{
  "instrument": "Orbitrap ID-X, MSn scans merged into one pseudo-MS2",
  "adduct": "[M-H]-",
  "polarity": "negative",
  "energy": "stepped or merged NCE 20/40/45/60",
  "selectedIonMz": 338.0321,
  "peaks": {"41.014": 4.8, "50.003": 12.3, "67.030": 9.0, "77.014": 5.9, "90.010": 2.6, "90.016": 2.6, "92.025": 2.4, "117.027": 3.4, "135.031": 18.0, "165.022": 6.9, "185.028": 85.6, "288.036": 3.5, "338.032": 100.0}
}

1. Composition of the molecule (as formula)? C13H8F3N5OS
2. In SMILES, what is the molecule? n1sc(NC(=O)c2ccn(C(F)F)n2)nc1-c1ccc(F)cc1
